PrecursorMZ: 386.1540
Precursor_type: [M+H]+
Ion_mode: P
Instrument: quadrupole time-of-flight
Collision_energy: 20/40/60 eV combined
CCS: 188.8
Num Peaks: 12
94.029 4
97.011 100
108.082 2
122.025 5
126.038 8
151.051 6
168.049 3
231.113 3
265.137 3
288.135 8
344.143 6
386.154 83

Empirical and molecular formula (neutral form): C20H23N3O3S. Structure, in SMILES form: CC(=O)N(Cc1ccsc1)C1CC12CCN(C(=O)c1ncccc1O)CC2.
